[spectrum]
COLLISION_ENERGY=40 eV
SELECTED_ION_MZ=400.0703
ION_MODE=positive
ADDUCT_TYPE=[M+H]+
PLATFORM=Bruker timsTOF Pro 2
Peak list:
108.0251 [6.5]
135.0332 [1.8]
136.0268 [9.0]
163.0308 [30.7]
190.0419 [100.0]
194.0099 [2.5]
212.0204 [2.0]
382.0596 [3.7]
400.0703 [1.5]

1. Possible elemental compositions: C18H14FN5OS2 (+1.6 ppm), C16H18ClN3O5S (-6.4 ppm), C15H24Cl2NO3PS (+9.7 ppm); 207 CHNOPSFCl formulas within 10 ppm
2. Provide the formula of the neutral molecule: C18H14FN5OS2
3. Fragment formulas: 382.0596 C18H13FN5S2+, 190.0419 C9H5FN3O+, 108.0251 C6H3FN+
4. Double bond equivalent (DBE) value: 14
5. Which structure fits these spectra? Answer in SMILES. Cc1ccc(-c2nc(NC(=O)c3ccc(-n4cncn4)c(F)c3)sc2C)s1
